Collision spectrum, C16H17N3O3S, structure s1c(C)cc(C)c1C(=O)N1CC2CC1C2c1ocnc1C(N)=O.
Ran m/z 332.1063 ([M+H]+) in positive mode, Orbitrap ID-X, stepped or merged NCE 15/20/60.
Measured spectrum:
W (<5%): m/z 78.047, 95.049, 137.071, 149.071, 208.077, 220.072
M (5-30%): m/z 67.054, 111.027, 176.082, 332.106
S (>30%): m/z 139.021
